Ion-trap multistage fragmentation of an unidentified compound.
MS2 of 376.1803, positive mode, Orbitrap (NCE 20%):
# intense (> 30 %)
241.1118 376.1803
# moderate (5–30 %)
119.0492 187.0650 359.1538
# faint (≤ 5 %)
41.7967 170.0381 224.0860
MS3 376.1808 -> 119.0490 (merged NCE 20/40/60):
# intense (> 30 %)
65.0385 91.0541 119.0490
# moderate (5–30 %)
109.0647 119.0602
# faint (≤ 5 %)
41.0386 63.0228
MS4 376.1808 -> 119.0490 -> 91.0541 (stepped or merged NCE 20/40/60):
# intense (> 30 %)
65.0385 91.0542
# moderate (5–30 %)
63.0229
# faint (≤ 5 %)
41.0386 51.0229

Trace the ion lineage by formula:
C18H26N5O2S+ -(C10H19N5OS)-> C8H7O+ -(CO)-> C7H7+
{"adduct": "[M+H]+", "formula": "C18H25N5O2S", "name": "N-(1-{5-[(2-amino-2-oxoethyl)sulfanyl]-4-ethyl-4H-1,2,4-triazol-3-yl}-2-methylpropyl)-3-methylbenzamide", "smiles": "CCn1c(SCC(N)=O)nnc1C(NC(=O)c1cccc(C)c1)C(C)C"}
